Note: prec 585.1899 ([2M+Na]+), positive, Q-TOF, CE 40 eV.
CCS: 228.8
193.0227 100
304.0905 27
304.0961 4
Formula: C12H15N3O5
